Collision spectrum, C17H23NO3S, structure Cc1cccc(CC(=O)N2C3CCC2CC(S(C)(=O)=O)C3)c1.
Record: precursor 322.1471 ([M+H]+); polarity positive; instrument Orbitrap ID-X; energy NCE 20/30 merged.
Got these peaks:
strong (>30%): 190.0897 322.1477 105.0696
medium (5-30%): 161.0960 110.0962
weak (<5%): 171.0804
